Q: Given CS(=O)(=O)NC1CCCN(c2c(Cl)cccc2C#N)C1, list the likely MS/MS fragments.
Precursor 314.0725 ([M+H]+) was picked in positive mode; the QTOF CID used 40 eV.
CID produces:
**dominant [>30%]** 163.0065, 165.0219, 167.0736, 183.0922, 191.0380, 219.0688
**intermediate [5-30%]** 184.1003
